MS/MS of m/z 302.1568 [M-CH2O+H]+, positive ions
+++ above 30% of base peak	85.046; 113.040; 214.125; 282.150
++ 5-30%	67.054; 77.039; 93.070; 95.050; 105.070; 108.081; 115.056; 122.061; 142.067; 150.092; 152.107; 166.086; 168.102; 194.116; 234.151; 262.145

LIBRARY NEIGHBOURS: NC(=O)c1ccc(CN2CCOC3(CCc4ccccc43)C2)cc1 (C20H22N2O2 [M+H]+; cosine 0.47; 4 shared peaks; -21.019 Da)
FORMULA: C16H23F2NO4
FRAGMENTS: 282.150 C15H21FNO3+; 262.145 C15H20NO3+; 152.107 C9H14NO+; 115.056 C6H8FO+; 108.081 C7H10N+; 93.070 C7H9+; 85.046 C5H6F+; 67.054 C5H7+
GROUPS: carboxylic acid; amide; piperidine
SMILES: CC(F)(F)C1(C(=O)N2CCC(C3CCC(C(=O)O)O3)CC2)CC1
INSTRUMENT: Bruker timsTOF Pro 2
COLLISION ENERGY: 40 eV
CCS: 160.1
